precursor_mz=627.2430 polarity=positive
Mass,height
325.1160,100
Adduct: [2M+Na]+
Neutral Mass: 302.1267
Formula: C16H18N2O4
Precursor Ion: C32H36N4NaO8+
Fragments: 325.1160 C16H18N2NaO4+
Instrument: Bruker timsTOF Pro 2
Collision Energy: 20 eV
Ccs: 245.1
